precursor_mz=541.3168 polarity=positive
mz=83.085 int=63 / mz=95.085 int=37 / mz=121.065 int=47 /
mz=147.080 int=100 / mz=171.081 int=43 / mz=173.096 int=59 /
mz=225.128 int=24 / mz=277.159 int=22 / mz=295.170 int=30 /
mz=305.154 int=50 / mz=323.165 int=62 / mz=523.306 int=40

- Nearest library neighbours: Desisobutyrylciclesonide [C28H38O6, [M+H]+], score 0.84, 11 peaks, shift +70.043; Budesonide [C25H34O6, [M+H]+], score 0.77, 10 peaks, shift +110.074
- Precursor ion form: [M+H]+
- If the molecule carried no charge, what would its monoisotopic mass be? 540.3087
- MolecularFormula: C32H44O7
- Give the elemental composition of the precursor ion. C32H45O7+
- Product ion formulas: 323.165 C21H23O3+, 305.154 C21H21O2+, 173.096 C12H13O+, 147.080 C10H11O+, 83.085 C6H11+
- Instrument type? Orbitrap ID-X
- CE: stepped or merged NCE 15/20/60
